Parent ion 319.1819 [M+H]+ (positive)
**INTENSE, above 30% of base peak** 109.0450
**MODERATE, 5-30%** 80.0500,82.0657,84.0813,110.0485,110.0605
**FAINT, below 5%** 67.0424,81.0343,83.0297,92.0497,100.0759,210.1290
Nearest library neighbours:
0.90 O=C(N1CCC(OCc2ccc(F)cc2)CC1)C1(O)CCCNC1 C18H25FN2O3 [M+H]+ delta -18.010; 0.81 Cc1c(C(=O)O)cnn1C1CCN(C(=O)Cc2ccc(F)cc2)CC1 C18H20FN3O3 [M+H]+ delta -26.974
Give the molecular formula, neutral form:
C18H23FN2O2
Canonical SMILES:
O=C(C1C2CNCC21)N1CCC(OCc2ccc(F)cc2)CC1
Which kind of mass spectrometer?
Bruker timsTOF Pro 2
Which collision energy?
40 eV
CCS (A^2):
178.6
